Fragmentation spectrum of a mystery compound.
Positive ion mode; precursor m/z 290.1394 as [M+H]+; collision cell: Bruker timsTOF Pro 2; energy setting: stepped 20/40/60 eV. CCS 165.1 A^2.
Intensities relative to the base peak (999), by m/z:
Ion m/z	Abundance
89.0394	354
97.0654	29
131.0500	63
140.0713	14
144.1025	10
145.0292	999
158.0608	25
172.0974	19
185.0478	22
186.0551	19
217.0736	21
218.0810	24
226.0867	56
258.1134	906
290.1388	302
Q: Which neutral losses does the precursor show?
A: CH4O (methanol) to 258.1134
Q: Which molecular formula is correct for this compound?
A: C16H19NO4
Q: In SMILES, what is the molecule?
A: COCC1CC(OC)CN1C(=O)c1cc2ccccc2o1
